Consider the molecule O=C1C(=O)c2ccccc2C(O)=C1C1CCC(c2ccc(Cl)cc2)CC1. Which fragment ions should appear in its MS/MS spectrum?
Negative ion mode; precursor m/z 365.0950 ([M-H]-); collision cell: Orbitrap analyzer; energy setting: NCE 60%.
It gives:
moderate (5-30%): m/z 145.0289 / 158.0367 / 171.0445 / 173.0600 / 184.0520 / 185.0600 / 186.0313 / 199.0392 / 199.0754 / 200.0468 / 201.0549 / 209.0600 / 212.0470 / 226.0628 / 227.0706
major (above 30% of base peak): m/z 337.0984
